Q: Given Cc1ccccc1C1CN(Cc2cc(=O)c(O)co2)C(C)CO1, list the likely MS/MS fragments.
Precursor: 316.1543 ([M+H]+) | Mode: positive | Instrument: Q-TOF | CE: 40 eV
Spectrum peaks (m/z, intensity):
big peaks, over 30%: 97.0291, 125.0237, 134.0968. mid-size peaks, 5 to 30%: 105.0706, 117.0700, 119.0856, 133.0886, 152.0345, 160.1121, 167.0864, 258.1136. small peaks, up to 5%: 69.0348, 113.0233, 115.0544, 118.0778, 132.0824, 143.0862, 144.0821, 192.1404, 195.0817.
Collision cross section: 178.3
